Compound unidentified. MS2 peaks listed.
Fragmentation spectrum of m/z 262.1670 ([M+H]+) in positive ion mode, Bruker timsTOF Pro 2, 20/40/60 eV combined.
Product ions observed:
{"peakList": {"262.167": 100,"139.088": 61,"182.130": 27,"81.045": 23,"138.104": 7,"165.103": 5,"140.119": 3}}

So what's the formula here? C13H19N5O. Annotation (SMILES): Cc1nnc(C2CCCN(Cc3cc[nH]n3)C2C)o1.
